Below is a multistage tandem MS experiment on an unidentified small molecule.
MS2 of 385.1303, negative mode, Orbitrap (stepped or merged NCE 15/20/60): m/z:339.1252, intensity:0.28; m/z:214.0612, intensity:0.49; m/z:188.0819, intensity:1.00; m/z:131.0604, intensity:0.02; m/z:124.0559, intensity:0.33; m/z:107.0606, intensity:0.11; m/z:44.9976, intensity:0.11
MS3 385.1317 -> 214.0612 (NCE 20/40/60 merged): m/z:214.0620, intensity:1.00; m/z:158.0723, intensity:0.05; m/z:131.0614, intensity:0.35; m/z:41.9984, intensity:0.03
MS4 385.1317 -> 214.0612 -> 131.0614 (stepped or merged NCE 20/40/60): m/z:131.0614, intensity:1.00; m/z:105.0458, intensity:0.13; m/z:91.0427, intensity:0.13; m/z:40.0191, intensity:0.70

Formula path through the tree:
C19H18FN4O4- -(C8H10FNO2)-> C11H8N3O2- -(C3HNO2)-> C8H7N2-
adduct	[M+HCOO]-
formula	C18H17FN4O2
smiles	Cc1ccc(NC(=O)Nc2c(C)nc3cc(C)ccn3c2=O)cc1F
